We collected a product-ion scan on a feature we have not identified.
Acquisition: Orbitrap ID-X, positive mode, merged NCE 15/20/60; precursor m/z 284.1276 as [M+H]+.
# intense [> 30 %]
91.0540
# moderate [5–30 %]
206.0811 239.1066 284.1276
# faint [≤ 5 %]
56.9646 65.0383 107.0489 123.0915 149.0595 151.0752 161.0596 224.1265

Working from [M+H]+: M = 284.1276 - 1.0073 = 283.1203 Da.
5 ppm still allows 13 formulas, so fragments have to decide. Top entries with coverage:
C15H19F2NS -1.1 ppm, 82%
C11H18N5O2P +1.8 ppm, 83%
C17H17NO3 -1.8 ppm, 96%
C10H14FN7O2 +3.6 ppm, 83%
C10H17N7OS -4.3 ppm, 92%
Result: C17H17NO3 explains the most MS/MS signal at -1.8 ppm, RDBE 10.
Explaining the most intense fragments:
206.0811 C11H12NO3+, loss of benzene (C6H6)
149.0595 C9H9O2+, loss of C8H9NO
91.0540 C7H7+, loss of C10H11NO3; benzyl/tropylium
65.0383 C5H5+, loss of C12H13NO3
Bond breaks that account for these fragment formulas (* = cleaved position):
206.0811 *CNC(=O)C1Oc2ccccc2OC1C
149.0595 *C1Oc2ccccc2OC1C
91.0540 *Cc1ccccc1
Verdict: N(Cc1ccccc1)C(=O)C1Oc2ccccc2OC1C (formula C17H17NO3).
